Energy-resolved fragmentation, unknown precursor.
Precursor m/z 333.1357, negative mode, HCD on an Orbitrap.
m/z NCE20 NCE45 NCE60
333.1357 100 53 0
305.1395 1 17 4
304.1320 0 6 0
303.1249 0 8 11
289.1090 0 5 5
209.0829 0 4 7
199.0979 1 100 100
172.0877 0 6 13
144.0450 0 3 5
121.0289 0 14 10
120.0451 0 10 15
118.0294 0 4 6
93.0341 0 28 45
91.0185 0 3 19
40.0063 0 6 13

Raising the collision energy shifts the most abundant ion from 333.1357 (C19H17N4O2-) to 199.0979 (C11H11N4-).
1. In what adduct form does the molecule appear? [M-H]-
2. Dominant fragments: 305.1395 C18H17N4O-, 303.1249 C18H15N4O-, 199.0979 C11H11N4-, 172.0877 C10H10N3-, 121.0289 C7H5O2-, 120.0451 C7H6NO-, 93.0341 C6H5O-, 91.0185 C6H3O-
3. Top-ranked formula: C19H18N4O2
4. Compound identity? N-[(2H-1,3-BENZODIOXOL-5-YL)METHYL]-6-METHYL-3-(4-METHYLPHENYL)-1,2,4-TRIAZIN-5-AMINE
5. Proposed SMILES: Cc1ccc(-c2nnc(C)c(NCc3ccc4c(c3)OCO4)n2)cc1
